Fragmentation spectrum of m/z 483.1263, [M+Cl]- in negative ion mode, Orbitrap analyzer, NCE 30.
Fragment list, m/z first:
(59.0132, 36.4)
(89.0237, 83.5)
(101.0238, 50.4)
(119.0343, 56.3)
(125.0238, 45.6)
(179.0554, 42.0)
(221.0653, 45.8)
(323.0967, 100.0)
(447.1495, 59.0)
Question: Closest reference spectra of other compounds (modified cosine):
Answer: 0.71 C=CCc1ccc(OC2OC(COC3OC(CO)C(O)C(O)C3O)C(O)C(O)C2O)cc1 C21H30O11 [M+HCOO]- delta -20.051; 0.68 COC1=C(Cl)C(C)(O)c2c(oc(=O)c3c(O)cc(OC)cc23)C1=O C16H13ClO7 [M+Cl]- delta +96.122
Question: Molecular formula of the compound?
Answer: C19H28O12
Question: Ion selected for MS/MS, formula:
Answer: C19H28ClO12-
Question: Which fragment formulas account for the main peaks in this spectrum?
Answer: 447.1495 C19H27O12-; 323.0967 C12H19O10-; 221.0653 C8H13O7-; 179.0554 C6H11O6-; 125.0238 C6H5O3-; 119.0343 C4H7O4-; 101.0238 C4H5O3-; 89.0237 C3H5O3-
Question: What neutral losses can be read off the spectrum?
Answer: ClH (hydrogen chloride) to 447.1495
Question: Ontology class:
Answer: Organic oxygen compounds > Organooxygen compounds
Question: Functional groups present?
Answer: phenol, alcohol, glycoside, benzene ring
Question: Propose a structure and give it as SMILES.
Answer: Cc1cc(O)cc(OC2OC(COC3OC(CO)C(O)C(O)C3O)C(O)C(O)C2O)c1
Question: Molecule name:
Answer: Orcinol gentiobioside
Question: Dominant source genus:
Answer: Curculigo
